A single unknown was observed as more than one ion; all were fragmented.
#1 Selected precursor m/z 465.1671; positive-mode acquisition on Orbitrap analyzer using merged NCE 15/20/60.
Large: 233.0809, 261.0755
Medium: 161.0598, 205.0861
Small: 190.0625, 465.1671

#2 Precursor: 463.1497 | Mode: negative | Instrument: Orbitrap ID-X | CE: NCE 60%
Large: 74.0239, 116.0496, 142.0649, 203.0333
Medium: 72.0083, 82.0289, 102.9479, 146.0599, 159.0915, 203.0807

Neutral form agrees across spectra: 464.1598 from 465.1671 as [M+H]+; 464.1570 from 463.1497 as [M-H]-.
Determine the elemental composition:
C25H24N2O7
Exercise: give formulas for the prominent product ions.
from the [M-H]- precursor, 203.0807 C11H11N2O2-; 203.0333 C11H7O4-; 142.0649 C10H8N-; 116.0496 C8H6N-; 74.0239 C2H4NO2-
Molecule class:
Carboxylic acids and derivatives
2D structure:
COc1cc2oc(=O)c(CC(=O)NC(Cc3c[nH]c4ccccc34)C(=O)O)c(C)c2cc1OC
